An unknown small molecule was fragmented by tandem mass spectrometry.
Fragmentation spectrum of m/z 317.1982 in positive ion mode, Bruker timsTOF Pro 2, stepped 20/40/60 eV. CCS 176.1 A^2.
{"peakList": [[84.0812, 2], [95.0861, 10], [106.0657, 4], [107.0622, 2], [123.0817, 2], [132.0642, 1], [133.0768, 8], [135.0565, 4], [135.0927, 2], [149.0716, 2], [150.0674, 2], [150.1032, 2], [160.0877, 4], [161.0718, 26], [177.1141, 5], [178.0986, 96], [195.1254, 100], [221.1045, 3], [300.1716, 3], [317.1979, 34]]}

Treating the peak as [M+H]+ leaves a neutral of 317.1982 - 1.0073 = 316.1909 Da.
Entry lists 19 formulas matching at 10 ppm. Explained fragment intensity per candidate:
C17H24N4O2 +3.2 ppm, 99%
C12H25ClN8 +5.9 ppm, 93%
C12H22F2N8 -8.3 ppm, 92%
Only C17H24N4O2 explains m/z 123.0817, assigning it to C8H11O+; C12H25ClN8 does not.
The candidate C17H24N4O2 wins on explained fragment intensity; error +3.2 ppm, RDBE 8.
Main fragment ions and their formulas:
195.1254 C9H15N4O+, loss of C8H10O
178.0986 C9H12N3O+, loss of C8H13NO
177.1141 C9H13N4+, loss of C8H12O2
161.0718 C9H9N2O+, loss of C8H16N2O
135.0565 C7H7N2O+, loss of C10H18N2O
133.0768 C8H9N2+, loss of C9H16N2O2
95.0861 C7H11+, loss of C10H14N4O2
Substructures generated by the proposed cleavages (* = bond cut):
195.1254 *N1CCCCC1c1[nH]ncc1C(N)=O
95.0861 *CC1=CCCCC1
Final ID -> NC(=O)c1cn[nH]c1C1CCCCN1C(=O)CC1=CCCCC1 | C17H24N4O2
